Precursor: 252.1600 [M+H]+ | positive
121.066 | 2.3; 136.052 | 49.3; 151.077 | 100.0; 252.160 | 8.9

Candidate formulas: C11H22FNO4 (-2.2 ppm), C14H21NO3 (+2.3 ppm), C12H23F2NS (+3.2 ppm), C12H18FN5 (-7.6 ppm); 8 CHNOPSFCl formulas within 10 ppm. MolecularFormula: C14H21NO3. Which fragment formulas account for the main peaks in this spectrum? 151.077 C9H11O2+; 136.052 C8H8O2+. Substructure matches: methoxy; secondary amine; benzene ring. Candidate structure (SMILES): COc1cccc(CNC2CCCOC2)c1OC. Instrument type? Bruker timsTOF Pro 2. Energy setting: 20 eV. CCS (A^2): 157.4.
